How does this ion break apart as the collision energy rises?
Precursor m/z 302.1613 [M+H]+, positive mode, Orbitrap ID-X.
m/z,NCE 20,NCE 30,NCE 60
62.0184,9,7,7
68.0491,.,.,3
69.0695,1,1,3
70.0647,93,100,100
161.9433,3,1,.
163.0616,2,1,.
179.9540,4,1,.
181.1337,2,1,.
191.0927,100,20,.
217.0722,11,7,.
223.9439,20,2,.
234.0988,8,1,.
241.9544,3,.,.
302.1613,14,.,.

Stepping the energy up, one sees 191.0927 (C9H11N4O+) lose its lead to 70.0647 (C4H8N+).
{"formula": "C15H19N5O2", "smiles": "N#Cc1nccnc1OC1CCN(C(=O)NC2CCCC2)C1"}
